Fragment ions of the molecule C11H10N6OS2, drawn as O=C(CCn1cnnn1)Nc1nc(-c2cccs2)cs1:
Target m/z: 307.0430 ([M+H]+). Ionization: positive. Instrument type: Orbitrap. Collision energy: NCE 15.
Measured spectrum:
72.0443 6%
183.0046 45%
195.0046 44%
207.0046 12%
207.9999 54%
208.9839 21%
219.0047 44%
225.0265 11%
236.0313 21%
250.0103 7%
262.0103 26%
264.0262 14%
279.0372 100%
307.0433 8%
